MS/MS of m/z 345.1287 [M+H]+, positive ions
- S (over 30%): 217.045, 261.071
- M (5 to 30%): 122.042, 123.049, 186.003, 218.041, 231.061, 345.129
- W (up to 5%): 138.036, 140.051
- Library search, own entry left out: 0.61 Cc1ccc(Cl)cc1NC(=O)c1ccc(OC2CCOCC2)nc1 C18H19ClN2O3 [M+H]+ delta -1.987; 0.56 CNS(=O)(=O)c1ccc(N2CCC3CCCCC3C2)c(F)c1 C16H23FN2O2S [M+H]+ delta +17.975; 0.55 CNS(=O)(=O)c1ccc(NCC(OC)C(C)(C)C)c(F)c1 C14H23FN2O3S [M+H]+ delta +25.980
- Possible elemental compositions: C15H21FN2O4S (+2.4 ppm), C12H20ClF3N4O2 (-3.7 ppm), C12H19F3N2O6 (+5.5 ppm), C14H29ClO3S2 (-9.4 ppm); 81 CHNOPSFCl formulas within 10 ppm
- Suggest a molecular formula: C15H21FN2O4S
- Write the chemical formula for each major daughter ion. 261.071 C10H14FN2O3S+, 231.061 C9H12FN2O2S+, 217.045 C8H10FN2O2S+, 186.003 C7H5FNO2S+
- Give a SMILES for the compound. CNS(=O)(=O)c1ccc(N2CCOC3(CCCOC3)C2)c(F)c1
- MS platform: Bruker timsTOF Pro 2
- Energy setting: 20/40/60 eV combined
- Collision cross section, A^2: 180.6
